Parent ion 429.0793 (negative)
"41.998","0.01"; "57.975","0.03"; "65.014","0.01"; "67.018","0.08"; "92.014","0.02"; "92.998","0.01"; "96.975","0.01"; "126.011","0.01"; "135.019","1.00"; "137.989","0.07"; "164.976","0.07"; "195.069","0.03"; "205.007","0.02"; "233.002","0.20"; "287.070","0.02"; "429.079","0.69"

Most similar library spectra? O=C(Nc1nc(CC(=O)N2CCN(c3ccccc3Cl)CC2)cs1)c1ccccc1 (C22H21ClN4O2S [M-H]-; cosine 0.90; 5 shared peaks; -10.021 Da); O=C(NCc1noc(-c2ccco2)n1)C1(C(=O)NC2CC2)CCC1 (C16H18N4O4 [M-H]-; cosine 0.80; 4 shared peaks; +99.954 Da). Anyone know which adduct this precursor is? [M-H]-. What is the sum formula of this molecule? C20H19ClN4O3S. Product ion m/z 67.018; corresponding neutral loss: C16H15ClN4O2S. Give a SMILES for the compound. O=C(Nc1nc(CC(=O)N2CCN(c3cccc(Cl)c3)CC2)cs1)c1ccco1. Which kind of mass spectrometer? Orbitrap ID-X. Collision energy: stepped or merged NCE 20/60.
